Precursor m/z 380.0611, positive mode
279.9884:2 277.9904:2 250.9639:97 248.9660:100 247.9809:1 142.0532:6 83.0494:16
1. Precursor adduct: [M+H]+
2. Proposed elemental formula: C16H18BrN3O3
3. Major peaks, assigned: 248.9660 C10H6BrN2O+, 142.0532 C9H6N2+, 83.0494 C5H7O+
4. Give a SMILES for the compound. O=C(OC)C(CC)CNC(=O)c1ccn(-c2ccc(Br)cc2)n1
5. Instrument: Bruker timsTOF Pro 2
6. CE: 40 eV
7. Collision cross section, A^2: 185.3
